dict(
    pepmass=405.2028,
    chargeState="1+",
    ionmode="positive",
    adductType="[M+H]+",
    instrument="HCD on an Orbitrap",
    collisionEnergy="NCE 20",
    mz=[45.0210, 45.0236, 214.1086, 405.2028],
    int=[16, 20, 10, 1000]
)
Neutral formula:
C22H24N6O2
2D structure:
Cc1ccnc(Nc2ccc(N3CCN(C(=O)COc4ccccc4)CC3)nn2)c1
